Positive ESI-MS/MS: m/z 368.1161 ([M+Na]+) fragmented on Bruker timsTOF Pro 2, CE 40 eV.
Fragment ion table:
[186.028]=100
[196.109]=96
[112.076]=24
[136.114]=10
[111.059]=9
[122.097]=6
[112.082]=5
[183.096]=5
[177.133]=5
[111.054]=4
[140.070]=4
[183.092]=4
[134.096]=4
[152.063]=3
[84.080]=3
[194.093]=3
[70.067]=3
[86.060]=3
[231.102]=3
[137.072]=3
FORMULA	C16H19N5O2S
SMILES	NC(=O)c1cccc(NC(=O)N2CCN(Cc3ccsc3)CC2)n1
